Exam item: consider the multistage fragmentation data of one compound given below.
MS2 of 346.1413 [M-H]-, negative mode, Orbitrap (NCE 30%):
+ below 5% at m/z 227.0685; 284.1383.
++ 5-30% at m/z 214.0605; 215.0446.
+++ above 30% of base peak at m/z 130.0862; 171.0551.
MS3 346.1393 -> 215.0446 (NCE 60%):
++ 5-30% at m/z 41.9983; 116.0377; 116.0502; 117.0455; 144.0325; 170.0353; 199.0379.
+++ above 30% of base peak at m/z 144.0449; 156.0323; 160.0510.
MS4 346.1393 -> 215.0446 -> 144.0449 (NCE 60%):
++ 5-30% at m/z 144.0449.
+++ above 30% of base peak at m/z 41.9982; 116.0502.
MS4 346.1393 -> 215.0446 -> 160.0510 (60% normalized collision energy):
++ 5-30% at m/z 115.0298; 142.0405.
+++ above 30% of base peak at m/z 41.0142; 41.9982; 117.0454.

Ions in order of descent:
C17H20N3O5- -(C6H13NO2)-> C11H7N2O3-
formula	C17H21N3O5
smiles	CCC(C)C(NC(=O)C(C)n1c(=O)[nH]c2ccccc2c1=O)C(=O)O
name	EiM07-17663
